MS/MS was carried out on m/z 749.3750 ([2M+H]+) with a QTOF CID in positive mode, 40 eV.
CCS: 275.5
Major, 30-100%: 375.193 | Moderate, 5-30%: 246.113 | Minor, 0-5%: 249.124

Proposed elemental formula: C20H26N2O5
Can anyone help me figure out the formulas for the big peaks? 375.193 C20H27N2O5+; 249.124 C13H17N2O3+; 246.113 C14H16NO3+
Structure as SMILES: CC1CC(C(=O)Nc2ccc(C(=O)N3CCC(C(=O)O)CC3)cc2)CCO1
